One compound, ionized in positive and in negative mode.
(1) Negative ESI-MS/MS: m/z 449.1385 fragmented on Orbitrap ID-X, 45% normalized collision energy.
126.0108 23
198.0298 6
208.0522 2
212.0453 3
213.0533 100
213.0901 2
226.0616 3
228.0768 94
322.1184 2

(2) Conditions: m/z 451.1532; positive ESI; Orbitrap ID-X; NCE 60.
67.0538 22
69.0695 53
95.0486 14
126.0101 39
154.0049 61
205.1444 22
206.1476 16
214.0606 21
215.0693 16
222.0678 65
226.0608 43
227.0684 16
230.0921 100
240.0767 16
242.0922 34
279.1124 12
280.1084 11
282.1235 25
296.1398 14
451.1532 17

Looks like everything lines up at 450.1458 from 449.1385 as [M-H]-, 450.1459 from 451.1532 as [M+H]+ neutral.
formula	C24H23ClN4O3
fragments	from the [M-H]- precursor, 228.0768 C12H10N3O2-
smiles	COc1cc2ncc(C#N)c(N3CCC(C(=O)Nc4cccc(Cl)c4)CC3)c2cc1OC
name	N-(3-CHLOROPHENYL)-1-(3-CYANO-6,7-DIMETHOXYQUINOLIN-4-YL)PIPERIDINE-4-CARBOXAMIDE
